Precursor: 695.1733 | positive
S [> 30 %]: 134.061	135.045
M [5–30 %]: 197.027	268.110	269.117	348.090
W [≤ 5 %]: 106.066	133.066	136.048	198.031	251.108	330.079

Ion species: [2M+H]+
Monoisotopic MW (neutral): 347.0827
So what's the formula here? C17H17NO5S
What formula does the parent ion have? C34H35N2O10S2+
Interpreted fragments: 348.090 C17H18NO5S+; 197.027 C9H9O3S+; 135.045 C8H7O2+; 134.061 C8H8NO+
Propose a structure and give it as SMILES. O=C(O)c1cccc(CNS(=O)(=O)c2ccc3c(c2)CCCO3)c1
Instrument: Bruker timsTOF Pro 2
Collision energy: 40 eV
Collision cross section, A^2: 246.8
